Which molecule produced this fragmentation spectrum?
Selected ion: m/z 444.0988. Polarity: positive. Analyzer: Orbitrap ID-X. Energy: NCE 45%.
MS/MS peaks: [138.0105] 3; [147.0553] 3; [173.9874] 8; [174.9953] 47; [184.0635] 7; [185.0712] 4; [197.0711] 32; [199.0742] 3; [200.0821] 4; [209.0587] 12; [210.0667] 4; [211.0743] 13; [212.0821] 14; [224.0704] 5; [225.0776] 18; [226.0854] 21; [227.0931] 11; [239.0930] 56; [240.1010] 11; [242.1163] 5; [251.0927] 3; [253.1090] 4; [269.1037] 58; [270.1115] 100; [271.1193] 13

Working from [M+H]+: M = 444.0988 - 1.0073 = 443.0915 Da.
Candidates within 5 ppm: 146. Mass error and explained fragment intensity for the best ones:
C21H19Cl2N5O2 -0.1 ppm, 100%
C17H22N3O7PS -0.2 ppm, 100%
C20H19ClN5O3P +0.3 ppm, 100%
C18H22ClN3O6S -0.6 ppm, 100%
C15H16F2N7O5P -0.8 ppm, 100%
Tie-break: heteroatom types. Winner C21H19Cl2N5O2 (-0.1 ppm, RDBE 14); runner-up C17H22N3O7PS needs more element kinds.
So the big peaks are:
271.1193 C14H15N4O2+, loss of C7H5Cl2N
269.1037 C14H13N4O2+, loss of C7H7Cl2N
239.0930 C13H11N4O+, loss of C8H9Cl2NO
227.0931 C12H11N4O+, loss of C9H9Cl2NO
225.0776 C12H9N4O+, loss of C9H11Cl2NO
210.0667 C12H8N3O+, loss of C9H12Cl2N2O
173.9874 C7H6Cl2N+, loss of C14H14N4O2
What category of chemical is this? Organoheterocyclic compounds > Benzopyrazoles > Indazoles
All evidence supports C21H19Cl2N5O2 with the connectivity CC(Oc1ccc2[nH]nc(C=Cc3cnn(CCO)c3)c2c1)c1c(Cl)cncc1Cl.
